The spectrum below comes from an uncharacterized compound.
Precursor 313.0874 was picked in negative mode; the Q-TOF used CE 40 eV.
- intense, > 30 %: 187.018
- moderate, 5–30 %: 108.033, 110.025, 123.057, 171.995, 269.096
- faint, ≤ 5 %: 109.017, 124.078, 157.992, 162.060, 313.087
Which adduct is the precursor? [M-H]-. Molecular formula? C13H18N2O5S. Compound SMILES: COc1cncc(S(=O)(=O)NC2CCCC(C(=O)O)C2)c1. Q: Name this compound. 3-(5-methoxypyridine-3-sulfonamido)cyclohexane-1-carboxylic acid.
